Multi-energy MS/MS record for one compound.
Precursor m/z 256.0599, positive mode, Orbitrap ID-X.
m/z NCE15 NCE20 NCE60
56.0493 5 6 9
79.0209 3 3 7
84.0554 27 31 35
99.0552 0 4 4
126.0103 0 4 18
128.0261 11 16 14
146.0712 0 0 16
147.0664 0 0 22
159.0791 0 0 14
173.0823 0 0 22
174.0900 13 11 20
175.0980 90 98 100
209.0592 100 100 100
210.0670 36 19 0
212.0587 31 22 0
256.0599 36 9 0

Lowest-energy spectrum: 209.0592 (C9H10ClN4+) on top. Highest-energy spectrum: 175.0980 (C9H11N4+) on top.
By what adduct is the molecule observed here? [M+H]+
What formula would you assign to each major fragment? 210.0670 C9H11ClN4+; 209.0592 C9H10ClN4+; 175.0980 C9H11N4+; 174.0900 C9H10N4+; 173.0823 C9H9N4+; 159.0791 C9H9N3+; 147.0664 C7H7N4+; 146.0712 C8H8N3+
Empirical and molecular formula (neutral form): C9H10ClN5O2
Exam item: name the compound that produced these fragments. Imidacloprid
Give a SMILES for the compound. O=[N+]([O-])NC1=NCCN1Cc1ccc(Cl)nc1
